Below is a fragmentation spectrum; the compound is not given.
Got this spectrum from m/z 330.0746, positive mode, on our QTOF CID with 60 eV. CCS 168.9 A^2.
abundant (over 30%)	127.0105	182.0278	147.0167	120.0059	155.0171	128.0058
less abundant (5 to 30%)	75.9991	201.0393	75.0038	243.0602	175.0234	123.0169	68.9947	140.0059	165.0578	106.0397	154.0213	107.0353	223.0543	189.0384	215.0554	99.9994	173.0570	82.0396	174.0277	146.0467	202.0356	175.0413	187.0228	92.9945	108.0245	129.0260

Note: [M+H]+ assumed; M = 330.0746 - 1.0073 = 329.0673 Da.
Against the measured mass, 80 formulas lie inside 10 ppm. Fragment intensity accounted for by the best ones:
C11H10F3N7S +0.8 ppm, 100%
C10H9F2N7O4 -3.3 ppm, 95%
C11H18F2NO4PS +3.3 ppm, 97%
For C11H10F3N7S, m/z 68.9947 corresponds to CF3+; C11H18F2NO4PS offers no such fragment.
Formula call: C11H10F3N7S | +0.8 ppm | RDBE 9
Going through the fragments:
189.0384 C6H4F3N4+, loss of C5H7N3S
187.0228 C6H2F3N4+, loss of C5H9N3S
154.0213 C6H2F2N3+, loss of C5H9FN4S
82.0396 C3H4N3+, loss of C8H7F3N4S
68.9947 CF3+, loss of C10H11N7S
Observed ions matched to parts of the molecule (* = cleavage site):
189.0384 *c1cc(C(F)(F)F)nc2ncnn12
187.0228 *c1cc(C(F)(F)F)nc2ncnn12
82.0396 *c1nnc(C)n1*
68.9947 *C(F)(F)F
Final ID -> CCn1c(C)nnc1Sc1cc(C(F)(F)F)nc2ncnn12 | C11H10F3N7S
